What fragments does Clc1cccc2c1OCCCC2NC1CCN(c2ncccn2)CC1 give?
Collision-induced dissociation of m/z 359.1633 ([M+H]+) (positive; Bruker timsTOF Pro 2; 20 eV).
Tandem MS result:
m/z;Int.;Annotation
146.0731;4;
162.1035;17;
179.1298;31;C9H15N4+
181.0422;100;C10H10ClO+
359.1639;10;C19H24ClN4O+
